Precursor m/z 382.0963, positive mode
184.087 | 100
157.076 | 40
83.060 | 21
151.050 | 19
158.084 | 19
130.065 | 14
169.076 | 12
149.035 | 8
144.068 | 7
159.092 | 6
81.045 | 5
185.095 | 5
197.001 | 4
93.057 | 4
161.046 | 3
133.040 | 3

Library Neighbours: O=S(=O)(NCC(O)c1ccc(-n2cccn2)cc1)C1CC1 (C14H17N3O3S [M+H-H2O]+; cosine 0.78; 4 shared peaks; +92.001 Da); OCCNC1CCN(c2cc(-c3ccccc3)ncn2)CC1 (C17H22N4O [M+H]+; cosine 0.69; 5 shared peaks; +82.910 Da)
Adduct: [M+H]+
Formula: C18H15N5O3S
Precursor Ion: C18H16N5O3S+
Smiles: O=c1[nH]c2ccc(S(=O)(=O)N3Cc4cnn(-c5ccccc5)c4C3)cc2[nH]1
Instrument: Orbitrap ID-X
Collision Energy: NCE 45
